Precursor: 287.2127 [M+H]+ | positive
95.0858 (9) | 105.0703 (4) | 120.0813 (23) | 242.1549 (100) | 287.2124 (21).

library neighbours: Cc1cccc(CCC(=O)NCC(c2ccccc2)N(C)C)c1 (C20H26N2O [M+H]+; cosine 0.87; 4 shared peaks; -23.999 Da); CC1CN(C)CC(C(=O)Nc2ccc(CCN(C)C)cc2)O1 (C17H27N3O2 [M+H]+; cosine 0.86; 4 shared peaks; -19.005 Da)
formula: C18H26N2O
fragments: 242.1549 C16H20NO+, 120.0813 C8H10N+, 95.0858 C7H11+
smiles: CN(C)Cc1ccc(CNC(=O)C2CCC3CC3C2)cc1
instrument: Bruker timsTOF Pro 2
collision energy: 20 eV
ccs: 182.8
